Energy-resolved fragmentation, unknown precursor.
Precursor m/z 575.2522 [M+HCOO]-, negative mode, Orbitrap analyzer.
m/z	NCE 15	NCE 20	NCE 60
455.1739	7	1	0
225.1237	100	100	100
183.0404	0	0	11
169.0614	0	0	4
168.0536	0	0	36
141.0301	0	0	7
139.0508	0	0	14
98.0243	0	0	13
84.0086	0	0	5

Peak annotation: 225.1237 C11H17N2O3-, 168.0536 C7H8N2O3-, 139.0508 C6H7N2O2-, 98.0243 C4H4NO2-. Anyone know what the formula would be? C27H38N4O5S. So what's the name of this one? (S,R,S)-AHPC-Boc. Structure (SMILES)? Cc1ncsc1-c1ccc(CNC(=O)C2CC(O)CN2C(=O)C(NC(=O)OC(C)(C)C)C(C)(C)C)cc1.
